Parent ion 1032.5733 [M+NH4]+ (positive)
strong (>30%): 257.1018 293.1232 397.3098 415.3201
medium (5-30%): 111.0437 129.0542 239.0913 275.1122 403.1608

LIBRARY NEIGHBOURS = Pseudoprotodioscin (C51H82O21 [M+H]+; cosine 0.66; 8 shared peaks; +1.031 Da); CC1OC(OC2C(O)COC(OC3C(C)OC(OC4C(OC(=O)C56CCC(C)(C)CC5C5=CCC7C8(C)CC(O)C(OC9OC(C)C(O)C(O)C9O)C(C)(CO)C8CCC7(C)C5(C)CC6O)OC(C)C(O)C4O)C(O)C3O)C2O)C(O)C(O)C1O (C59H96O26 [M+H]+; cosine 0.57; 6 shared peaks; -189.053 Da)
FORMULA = C51H82O20
FRAGMENTS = 415.3201 C27H43O3+; 397.3098 C27H41O2+; 293.1232 C12H21O8+; 275.1122 C12H19O7+; 257.1018 C12H17O6+; 129.0542 C6H9O3+; 111.0437 C6H7O2+
RDBE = 11
CLASS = Lipids and lipid-like molecules > Steroids and steroid derivatives
NP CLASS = Terpenoids; Steroids; Spirostane steroids
SMILES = CC1CCC2(OC1)OC1CC3C4CC=C5CC(OC6OC(CO)C(OC7OC(C)C(OC8OC(C)C(O)C(O)C8O)C(O)C7O)C(O)C6OC6OC(C)C(O)C(O)C6O)CCC5(C)C4CCC3(C)C1C2C
NAME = Formosanin C
REPORTED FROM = Paris polyphylla, Trachycarpus wagnerianus, among others
INSTRUMENT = Orbitrap ID-X
COLLISION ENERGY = NCE 15%
